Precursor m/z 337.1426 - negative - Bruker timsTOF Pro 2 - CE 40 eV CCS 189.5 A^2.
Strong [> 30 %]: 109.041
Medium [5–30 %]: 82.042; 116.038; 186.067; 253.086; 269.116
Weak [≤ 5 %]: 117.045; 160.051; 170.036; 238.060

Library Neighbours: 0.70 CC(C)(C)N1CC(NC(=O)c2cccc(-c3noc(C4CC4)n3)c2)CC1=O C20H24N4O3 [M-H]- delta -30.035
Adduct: [M-H]-
Candidate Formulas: C17H18N6O2 (+2.2 ppm), C13H23FN2O7 (+2.8 ppm), C17H26N2OS2 (+3.6 ppm), C18H27O2PS (+8.7 ppm); 55 CHNOPSFCl formulas within 10 ppm
Formula: C17H18N6O2
Fragments: 269.116 C13H13N6O-, 253.086 C12H9N6O-, 186.067 C10H8N3O-, 116.038 C7H4N2-, 109.041 C5H5N2O-
Smiles: CC(NC(=O)c1cccc(-c2noc(C3CC3)n2)c1)c1ncnn1C
